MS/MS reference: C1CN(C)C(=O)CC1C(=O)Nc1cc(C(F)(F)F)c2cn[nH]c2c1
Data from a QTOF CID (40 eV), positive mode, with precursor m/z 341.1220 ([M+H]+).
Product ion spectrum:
140.071 / 1.00, 112.076 / 0.87, 202.060 / 0.49, 84.081 / 0.35, 122.061 / 0.31, 94.066 / 0.20, 96.045 / 0.14, 323.112 / 0.06
Ion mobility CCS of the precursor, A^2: 181.4
